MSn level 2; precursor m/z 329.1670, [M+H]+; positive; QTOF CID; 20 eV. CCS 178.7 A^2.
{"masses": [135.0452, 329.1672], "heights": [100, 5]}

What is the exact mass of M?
328.1587
Formula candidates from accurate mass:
C19H21FN2O2 (+3.1 ppm), C11H25FN4O4S (+5.1 ppm), C12H26F2N4S2 (+9.2 ppm); 43 CHNOPSFCl formulas within 10 ppm
Write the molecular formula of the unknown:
C19H21FN2O2
Annotate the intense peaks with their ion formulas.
135.0452 C8H7O2+
What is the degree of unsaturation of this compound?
10
Proposed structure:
COc1ccccc1C(=O)N1CCN(c2cccc(F)c2)CC1C
Any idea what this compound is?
4-(3-fluorophenyl)-1-(2-methoxybenzoyl)-2-methylpiperazine
